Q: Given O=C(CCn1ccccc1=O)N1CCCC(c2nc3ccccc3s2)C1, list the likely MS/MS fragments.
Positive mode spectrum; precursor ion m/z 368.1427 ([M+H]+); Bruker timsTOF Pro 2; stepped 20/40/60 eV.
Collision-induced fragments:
strong (>30%): 273.107 [C15H17N2OS+] 202.069 [C12H12NS+] 150.056 [C8H8NO2+] 96.045 [C5H6NO+]
medium (5-30%): 368.144 [C20H22N3O2S+] 190.069 [C11H12NS+] 187.046 [C11H9NS+] 186.038 [C11H8NS+]
Collision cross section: 178.0
